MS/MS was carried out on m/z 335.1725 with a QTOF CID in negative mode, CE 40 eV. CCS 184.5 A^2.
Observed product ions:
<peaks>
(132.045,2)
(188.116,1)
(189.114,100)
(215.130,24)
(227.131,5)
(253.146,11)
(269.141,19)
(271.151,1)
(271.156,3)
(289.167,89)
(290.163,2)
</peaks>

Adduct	[M+HCOO]-
Formula	C15H22N4O2
Smiles	c1cn2nc(C(C)(C)C)cc2c(NC2CC(O)C(O)C2)n1
Name	(1R,2S)-4-({2-tert-butylpyrazolo[1,5-a]pyrazin-4-yl}amino)cyclopentane-1,2-diol
